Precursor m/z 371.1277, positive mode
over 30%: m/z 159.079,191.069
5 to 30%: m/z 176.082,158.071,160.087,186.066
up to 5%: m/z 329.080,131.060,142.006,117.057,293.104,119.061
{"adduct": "[M+H]+", "formula": "C19H19ClN4O2", "precursor_ion": "C19H20ClN4O2+", "groups": "amide, benzene ring, pyridine, pyrazole, aryl chloride", "smiles": "CCCOc1ccc(NC(=O)c2cncc(-c3cnn(C)c3)c2)cc1Cl", "instrument": "Orbitrap ID-X", "collision_energy": "NCE 60"}
